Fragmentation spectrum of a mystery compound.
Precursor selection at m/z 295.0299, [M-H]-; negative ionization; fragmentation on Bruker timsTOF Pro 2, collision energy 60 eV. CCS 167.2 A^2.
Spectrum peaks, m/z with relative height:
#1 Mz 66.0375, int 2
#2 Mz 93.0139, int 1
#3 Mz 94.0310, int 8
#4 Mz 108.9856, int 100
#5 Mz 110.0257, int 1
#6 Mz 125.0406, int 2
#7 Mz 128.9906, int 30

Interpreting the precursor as [M-H]- gives M = 295.0299 + 1.0073, i.e. 296.0372 Da.
Of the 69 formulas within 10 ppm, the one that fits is C13H10ClFN2O3 (+2.6 ppm, RDBE 9).
Given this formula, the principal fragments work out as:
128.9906 C6H3ClF-, loss of C7H6N2O3
108.9856 C6H2Cl-, loss of C7H7FN2O3
Product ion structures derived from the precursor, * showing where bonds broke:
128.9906 *c1ccc(Cl)c(F)c1
108.9856 *c1ccc(Cl)c(*)c1
Answer: C13H10ClFN2O3, Fc1cc(C(=O)NCc2ccc(C(N)=O)o2)ccc1Cl
